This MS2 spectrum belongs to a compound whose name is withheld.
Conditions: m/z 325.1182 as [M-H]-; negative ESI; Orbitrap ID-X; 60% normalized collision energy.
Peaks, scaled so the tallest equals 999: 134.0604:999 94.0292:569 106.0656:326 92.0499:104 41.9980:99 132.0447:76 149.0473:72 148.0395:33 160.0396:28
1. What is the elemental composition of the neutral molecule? C18H18N2O4
2. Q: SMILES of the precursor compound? COc1cc(=O)n2c(c1C(=O)Nc1ccc(C(C)=O)cc1)CCC2
